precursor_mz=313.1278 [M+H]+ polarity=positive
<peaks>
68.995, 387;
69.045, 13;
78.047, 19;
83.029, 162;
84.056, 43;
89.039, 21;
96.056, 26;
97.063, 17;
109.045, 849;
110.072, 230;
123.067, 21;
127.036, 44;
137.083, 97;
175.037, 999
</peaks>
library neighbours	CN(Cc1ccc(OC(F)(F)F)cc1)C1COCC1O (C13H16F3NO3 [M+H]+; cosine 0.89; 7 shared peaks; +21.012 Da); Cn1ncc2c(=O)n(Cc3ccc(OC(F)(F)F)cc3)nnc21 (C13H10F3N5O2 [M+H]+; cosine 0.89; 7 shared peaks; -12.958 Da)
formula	C14H15F3N4O
fragments	175.037 C8H6F3O+; 137.083 C6H9N4+; 127.036 C7H5F2+; 110.072 C5H8N3+; 84.056 C3H6N3+; 68.995 CF3+
smiles	Cc1nnc2n1CCN(Cc1ccc(OC(F)(F)F)cc1)C2
instrument	Bruker timsTOF Pro 2
collision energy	60 eV
ccs	172.4
